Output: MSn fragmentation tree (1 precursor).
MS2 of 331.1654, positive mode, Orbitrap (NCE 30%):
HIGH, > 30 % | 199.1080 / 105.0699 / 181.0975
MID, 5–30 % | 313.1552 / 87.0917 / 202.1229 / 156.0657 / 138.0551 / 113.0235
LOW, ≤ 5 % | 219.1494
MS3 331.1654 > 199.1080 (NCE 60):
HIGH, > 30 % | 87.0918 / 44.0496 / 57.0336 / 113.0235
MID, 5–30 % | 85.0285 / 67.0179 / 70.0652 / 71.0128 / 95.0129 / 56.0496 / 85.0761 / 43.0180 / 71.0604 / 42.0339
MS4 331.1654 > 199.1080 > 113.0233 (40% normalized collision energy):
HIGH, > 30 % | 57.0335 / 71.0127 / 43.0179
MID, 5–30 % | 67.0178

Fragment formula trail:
C18H23N2O4+ -(C9H8O)-> C9H15N2O3+ -(C4H10N2)-> C5H5O3+
Q: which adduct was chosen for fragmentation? [M+H]+
Which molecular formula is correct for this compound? C18H22N2O4
Translate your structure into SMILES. Cc1ccc(CC(=O)N2CCN(C(=O)C3CC3C(=O)O)CC2)cc1
